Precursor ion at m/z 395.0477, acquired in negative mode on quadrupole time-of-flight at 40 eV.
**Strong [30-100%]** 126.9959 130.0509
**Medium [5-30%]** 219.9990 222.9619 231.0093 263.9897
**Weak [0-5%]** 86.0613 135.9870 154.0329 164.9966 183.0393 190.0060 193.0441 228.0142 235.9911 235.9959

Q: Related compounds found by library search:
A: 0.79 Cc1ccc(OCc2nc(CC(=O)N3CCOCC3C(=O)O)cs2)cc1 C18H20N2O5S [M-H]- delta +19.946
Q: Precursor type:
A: [M-H]-
Q: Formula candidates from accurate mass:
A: C15H11ClF2N6O3 (+0.1 ppm), C17H17ClN2O5S (+0.8 ppm), C10H23Cl2N4O4PS (-1.2 ppm); 231 CHNOPSFCl formulas within 10 ppm
Q: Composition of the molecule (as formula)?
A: C17H17ClN2O5S
Q: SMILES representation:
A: N1(C(=O)Cc2csc(COc3ccc(Cl)cc3)n2)CCOCC1C(=O)O
